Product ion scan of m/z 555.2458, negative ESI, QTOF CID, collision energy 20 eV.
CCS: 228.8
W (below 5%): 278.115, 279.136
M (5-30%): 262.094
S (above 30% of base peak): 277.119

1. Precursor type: [2M-H]-
2. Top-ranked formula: C14H18N2O4
